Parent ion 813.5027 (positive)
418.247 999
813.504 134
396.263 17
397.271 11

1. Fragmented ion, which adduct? [2M+Na]+
2. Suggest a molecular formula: C24H33N3O2
3. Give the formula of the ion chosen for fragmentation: C48H66N6NaO4+
4. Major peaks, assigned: 418.247 C24H33N3NaO2+
5. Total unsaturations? 10
6. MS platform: Bruker timsTOF Pro 2
7. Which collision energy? 20 eV
8. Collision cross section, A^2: 279.2
